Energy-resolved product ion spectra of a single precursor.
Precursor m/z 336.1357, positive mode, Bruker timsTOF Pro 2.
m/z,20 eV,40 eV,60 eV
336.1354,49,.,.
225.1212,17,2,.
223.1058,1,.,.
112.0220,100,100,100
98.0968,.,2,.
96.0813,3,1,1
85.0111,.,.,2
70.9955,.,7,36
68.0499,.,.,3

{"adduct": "[M+H]+", "fragments": "225.1212 C9H16F3N2O+, 112.0220 C5H6NS+", "formula": "C14H20F3N3OS", "smiles": "Cc1ncc(CN2CCC(NC(=O)CC(F)(F)F)C(C)C2)s1"}
